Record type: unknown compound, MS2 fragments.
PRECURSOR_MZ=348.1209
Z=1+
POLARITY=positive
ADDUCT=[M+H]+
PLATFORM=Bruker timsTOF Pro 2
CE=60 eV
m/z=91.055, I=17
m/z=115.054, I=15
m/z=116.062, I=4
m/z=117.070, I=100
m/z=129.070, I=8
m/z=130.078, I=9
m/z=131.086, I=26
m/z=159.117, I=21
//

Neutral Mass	347.1126
Precursor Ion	C17H22N3OS2+
Fragments	159.117 C12H15+, 131.086 C10H11+, 130.078 C10H10+, 129.070 C10H9+, 117.070 C9H9+, 116.062 C9H8+, 115.054 C9H7+, 91.055 C7H7+
Formula	C17H21N3OS2
Rdbe	9
Groups	amide; thioether; benzene ring
Smiles	CC(Sc1nncs1)C(=O)NC(C)c1ccc2c(c1)CCCC2
